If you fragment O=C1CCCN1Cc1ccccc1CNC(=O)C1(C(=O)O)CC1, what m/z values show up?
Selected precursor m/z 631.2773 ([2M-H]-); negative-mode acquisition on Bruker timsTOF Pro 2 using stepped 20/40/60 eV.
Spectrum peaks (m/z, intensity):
315.136:100 [C17H19N2O4-]  186.091:29 [C12H12NO-]  271.144:14 [C16H19N2O2-]
116.049:10 [C8H6N-]
